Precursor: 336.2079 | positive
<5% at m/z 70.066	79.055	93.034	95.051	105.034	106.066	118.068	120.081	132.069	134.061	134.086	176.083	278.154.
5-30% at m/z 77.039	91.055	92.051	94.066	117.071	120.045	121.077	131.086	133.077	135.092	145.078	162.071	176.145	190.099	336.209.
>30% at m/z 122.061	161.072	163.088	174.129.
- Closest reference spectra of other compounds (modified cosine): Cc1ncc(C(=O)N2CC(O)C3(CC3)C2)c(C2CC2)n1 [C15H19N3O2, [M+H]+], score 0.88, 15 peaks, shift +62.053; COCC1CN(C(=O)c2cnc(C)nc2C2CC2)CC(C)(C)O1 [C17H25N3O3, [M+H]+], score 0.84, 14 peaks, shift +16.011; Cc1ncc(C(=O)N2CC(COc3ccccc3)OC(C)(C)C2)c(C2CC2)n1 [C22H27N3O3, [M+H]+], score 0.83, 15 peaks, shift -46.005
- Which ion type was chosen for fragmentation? [M+H]+
- Formula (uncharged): C21H25N3O
- Assign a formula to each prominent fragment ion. 174.129 C12H16N+; 163.088 C9H11N2O+; 161.072 C9H9N2O+; 122.061 C7H8NO+; 121.077 C7H9N2+
- SMILES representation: Cc1ncc(C(=O)N2CCC(c3ccccc3)CC2C)c(C2CC2)n1
- Which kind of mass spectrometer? Bruker timsTOF Pro 2
- Collision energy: 40 eV
- Collision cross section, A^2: 190.8
